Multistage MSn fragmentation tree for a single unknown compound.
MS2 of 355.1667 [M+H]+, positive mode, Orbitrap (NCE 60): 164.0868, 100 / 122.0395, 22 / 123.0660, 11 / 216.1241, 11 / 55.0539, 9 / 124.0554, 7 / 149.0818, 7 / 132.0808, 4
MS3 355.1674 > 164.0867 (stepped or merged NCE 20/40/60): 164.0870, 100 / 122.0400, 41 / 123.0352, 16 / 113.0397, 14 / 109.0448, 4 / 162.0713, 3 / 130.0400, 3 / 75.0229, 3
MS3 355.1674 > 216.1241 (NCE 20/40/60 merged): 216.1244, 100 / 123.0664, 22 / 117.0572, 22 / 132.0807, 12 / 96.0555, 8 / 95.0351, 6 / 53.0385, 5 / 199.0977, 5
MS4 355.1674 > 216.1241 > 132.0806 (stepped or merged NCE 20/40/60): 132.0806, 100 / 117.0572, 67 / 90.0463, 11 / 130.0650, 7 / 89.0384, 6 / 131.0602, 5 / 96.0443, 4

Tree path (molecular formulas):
C18H20FN6O+ -(C8H9N5O)-> C10H11FN+
C18H20FN6O+ -(C7H6FNO)-> C11H14N5+ -(C2H4N4)-> C9H10N+
{"formula": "C18H19FN6O", "smiles": "CCc1cc(NC2CCCN(c3ccccc3F)C2=O)n2ncnc2n1"}
